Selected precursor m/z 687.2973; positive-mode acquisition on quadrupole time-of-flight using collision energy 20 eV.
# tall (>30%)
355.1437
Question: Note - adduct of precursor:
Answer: [2M+Na]+
Question: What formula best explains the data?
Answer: C18H21FN2O3
